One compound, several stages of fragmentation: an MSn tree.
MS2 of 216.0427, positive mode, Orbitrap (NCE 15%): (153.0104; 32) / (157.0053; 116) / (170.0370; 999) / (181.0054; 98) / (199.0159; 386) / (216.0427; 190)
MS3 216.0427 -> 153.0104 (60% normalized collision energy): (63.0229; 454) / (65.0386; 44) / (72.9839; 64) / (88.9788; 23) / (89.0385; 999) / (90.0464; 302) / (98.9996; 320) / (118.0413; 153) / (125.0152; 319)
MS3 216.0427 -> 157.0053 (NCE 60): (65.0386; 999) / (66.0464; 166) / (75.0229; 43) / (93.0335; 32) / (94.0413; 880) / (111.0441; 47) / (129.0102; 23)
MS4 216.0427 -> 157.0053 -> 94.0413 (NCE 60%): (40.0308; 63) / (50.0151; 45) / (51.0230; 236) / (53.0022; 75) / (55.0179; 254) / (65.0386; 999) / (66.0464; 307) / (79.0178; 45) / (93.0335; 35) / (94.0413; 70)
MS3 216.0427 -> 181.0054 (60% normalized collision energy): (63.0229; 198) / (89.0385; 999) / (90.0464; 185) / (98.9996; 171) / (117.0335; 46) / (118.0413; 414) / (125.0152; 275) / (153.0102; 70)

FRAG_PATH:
C9H11ClNO3+ -(CH5NO2)-> C8H6ClO+
C9H11ClNO3+ -(C2H5NO)-> C7H6ClO2+ -(CClO)-> C6H6O+
C9H11ClNO3+ -(H5NO)-> C9H6ClO2+
ADDUCT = [M+H]+
FORMULA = C9H10ClNO3
CLASS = Carboxylic acids and derivatives / Amino acids, peptides, and analogues
SMILES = NC(Cc1ccc(O)c(Cl)c1)C(=O)O
NAME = 3-Chloro-L-tyrosine
REPORTED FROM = Homo sapiens
